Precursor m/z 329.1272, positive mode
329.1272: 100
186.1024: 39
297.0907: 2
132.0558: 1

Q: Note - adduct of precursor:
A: [M+H]+
Q: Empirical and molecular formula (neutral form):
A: C16H17ClN6
Q: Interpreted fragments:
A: 186.1024 C11H12N3+
Q: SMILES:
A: CN(c1ncc(Cl)cn1)C1CCN(c2ccnc(C#N)c2)CC1
Q: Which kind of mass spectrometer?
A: Orbitrap ID-X
Q: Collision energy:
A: NCE 20%
